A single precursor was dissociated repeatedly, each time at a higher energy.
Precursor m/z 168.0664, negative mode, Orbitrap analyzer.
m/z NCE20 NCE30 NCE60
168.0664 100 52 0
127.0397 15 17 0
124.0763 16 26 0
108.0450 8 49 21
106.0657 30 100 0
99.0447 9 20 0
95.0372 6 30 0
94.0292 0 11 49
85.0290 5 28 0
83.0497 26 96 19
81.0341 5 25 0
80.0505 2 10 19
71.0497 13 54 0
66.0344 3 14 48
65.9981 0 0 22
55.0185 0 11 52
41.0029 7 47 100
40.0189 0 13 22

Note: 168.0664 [C8H10NO3-] is the top peak at low CE, replaced by 41.0029 [C2HO-] once the energy is high.
1. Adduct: [M-H]-
2. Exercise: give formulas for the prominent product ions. 124.0763 C7H10NO-; 108.0450 C6H6NO-; 106.0657 C7H8N-; 95.0372 C5H5NO-; 94.0292 C5H4NO-; 81.0341 C5H5O-; 80.0505 C5H6N-; 66.0344 C4H4N-
3. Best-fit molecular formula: C8H11NO3
4. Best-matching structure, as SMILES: Cc1noc(C)c1CCC(=O)O
